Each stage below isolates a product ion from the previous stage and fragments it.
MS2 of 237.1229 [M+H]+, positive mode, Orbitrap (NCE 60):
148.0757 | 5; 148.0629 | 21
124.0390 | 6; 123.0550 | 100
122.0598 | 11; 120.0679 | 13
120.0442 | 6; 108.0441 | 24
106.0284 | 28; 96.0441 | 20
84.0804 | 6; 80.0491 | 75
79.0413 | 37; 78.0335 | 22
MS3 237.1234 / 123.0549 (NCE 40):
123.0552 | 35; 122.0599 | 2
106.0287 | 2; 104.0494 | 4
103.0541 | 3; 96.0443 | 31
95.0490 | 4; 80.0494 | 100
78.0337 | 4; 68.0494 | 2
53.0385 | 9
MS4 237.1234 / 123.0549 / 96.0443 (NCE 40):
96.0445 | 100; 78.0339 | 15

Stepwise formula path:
C12H17N2O3+, minus C6H10O2 gives C6H7N2O+, minus CHN gives C5H6NO+
- Chemical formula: C12H16N2O3
- Putative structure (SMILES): CC(C)C(C)(NC(=O)c1cccnc1)C(=O)O
